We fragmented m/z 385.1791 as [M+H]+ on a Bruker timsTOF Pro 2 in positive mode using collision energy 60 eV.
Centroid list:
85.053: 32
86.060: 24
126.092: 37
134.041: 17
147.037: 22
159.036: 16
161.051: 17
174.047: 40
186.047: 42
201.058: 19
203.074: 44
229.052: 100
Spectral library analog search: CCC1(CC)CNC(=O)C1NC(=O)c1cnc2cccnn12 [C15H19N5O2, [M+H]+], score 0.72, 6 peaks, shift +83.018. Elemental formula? C19H21FN6O2. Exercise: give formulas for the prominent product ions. 229.052 C11H6FN4O+; 203.074 C10H8FN4+; 186.047 C10H5FN3+. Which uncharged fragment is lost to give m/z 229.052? C8H16N2O. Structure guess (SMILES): CN(C(=O)Nc1ccn(-c2cccc(F)c2C#N)n1)C1CCN2CCOC1C2. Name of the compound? 3-[1-(2-cyano-3-fluorophenyl)-1H-pyrazol-3-yl]-1-methyl-1-{4-oxa-1-azabicyclo[3.3.1]nonan-6-yl}urea.
